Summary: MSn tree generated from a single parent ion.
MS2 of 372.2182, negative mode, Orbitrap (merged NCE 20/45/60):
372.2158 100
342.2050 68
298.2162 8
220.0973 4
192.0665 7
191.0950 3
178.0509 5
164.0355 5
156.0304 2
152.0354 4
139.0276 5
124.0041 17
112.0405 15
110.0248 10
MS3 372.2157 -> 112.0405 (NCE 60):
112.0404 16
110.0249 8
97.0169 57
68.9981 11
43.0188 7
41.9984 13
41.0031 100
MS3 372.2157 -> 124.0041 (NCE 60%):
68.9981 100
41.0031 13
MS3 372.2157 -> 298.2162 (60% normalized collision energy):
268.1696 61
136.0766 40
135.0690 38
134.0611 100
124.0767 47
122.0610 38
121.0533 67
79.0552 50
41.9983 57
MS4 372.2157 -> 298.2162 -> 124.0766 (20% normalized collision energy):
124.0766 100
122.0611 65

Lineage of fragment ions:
C22H30NO4- -(C17H24O2)-> C5H6NO2-
C22H30NO4- -(C17H28O)-> C5H2NO3-
C22H30NO4- -(C2H2O3)-> C20H28NO- -(C13H18)-> C7H10NO-
Adduct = [M-H]-
Formula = C22H31NO4
Class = Organoheterocyclic compounds / Pyrrolidines
Name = Equisetin
Smiles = CC=CC1C=CC2CC(C)CCC2C1(C)C(O)=C1C(=O)C(CO)N(C)C1=O
Main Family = Nectriaceae
